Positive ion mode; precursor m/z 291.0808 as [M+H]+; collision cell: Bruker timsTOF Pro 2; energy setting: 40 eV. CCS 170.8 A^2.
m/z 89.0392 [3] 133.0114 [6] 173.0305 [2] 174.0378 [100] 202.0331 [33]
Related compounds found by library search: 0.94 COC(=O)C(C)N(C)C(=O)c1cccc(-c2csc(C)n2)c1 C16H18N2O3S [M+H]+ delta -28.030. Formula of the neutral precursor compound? C14H14N2O3S. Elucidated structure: Cc1nc(-c2cccc(C(=O)NCCC(=O)O)c2)cs1.
